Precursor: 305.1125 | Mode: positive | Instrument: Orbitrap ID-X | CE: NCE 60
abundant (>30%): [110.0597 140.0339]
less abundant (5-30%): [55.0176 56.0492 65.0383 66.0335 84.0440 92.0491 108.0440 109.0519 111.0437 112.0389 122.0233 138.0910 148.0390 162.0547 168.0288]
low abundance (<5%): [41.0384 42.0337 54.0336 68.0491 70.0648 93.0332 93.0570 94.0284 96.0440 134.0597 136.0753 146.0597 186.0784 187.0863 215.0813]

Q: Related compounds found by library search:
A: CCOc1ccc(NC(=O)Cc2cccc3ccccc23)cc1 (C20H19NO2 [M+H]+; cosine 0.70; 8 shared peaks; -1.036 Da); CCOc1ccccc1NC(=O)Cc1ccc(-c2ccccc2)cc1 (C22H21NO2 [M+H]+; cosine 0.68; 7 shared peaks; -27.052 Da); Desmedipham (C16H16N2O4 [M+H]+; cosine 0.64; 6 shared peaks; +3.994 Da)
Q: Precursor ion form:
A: [M+H]+
Q: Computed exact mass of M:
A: 304.1059
Q: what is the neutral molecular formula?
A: C15H16N2O5
Q: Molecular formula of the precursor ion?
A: C15H17N2O5+
Q: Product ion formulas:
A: 140.0339 C6H6NO3+, 110.0597 C6H8NO+, 56.0492 C3H6N+
Q: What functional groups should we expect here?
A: carboxylic acid; amide; benzene ring
Q: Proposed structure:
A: CCOc1ccc(NC(=O)CCc2ocnc2C(=O)O)cc1
